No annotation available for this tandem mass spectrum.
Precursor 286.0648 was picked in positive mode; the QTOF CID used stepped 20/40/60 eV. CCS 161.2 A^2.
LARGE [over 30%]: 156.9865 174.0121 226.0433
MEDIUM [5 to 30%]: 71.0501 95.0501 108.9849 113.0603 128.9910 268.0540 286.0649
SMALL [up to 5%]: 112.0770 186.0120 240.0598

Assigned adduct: [M+H]+. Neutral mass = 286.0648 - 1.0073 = 285.0575 Da.
formula_candidates=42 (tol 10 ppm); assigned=C13H13ClFNO3; error=+2.5 ppm; rdbe=7
Here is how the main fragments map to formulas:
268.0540 C13H12ClFNO2+, loss of water (H2O)
226.0433 C11H10ClFNO+, loss of acetic acid (C2H4O2)
174.0121 C7H6ClFNO+, loss of C6H8O2
156.9865 C7H3ClFO+, loss of C6H11NO2
128.9910 C6H3ClF+, loss of C7H11NO3
113.0603 C6H9O2+, loss of C7H5ClFNO
71.0501 C4H7O+, loss of C9H7ClFNO2
Cleaved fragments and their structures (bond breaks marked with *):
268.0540 *C(=O)CC(NC(=O)c1cc(Cl)ccc1F)C1CC1
226.0433 *C(NC(=O)c1cc(Cl)ccc1F)C1CC1
174.0121 *NC(=O)c1cc(Cl)ccc1F
156.9865 *C(=O)c1cc(Cl)ccc1F
The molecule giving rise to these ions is O=C(O)CC(NC(=O)c1cc(Cl)ccc1F)C1CC1 (C13H13ClFNO3).
